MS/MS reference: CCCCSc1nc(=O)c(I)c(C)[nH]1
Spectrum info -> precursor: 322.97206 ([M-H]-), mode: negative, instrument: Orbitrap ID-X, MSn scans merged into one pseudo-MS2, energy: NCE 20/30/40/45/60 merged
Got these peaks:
- large, >30%: 322.97126 [C9H12IN2OS-]; 126.90490 [I-]
- medium, 5-30%: 266.90920 [C5H4IN2OS-]; 57.97545
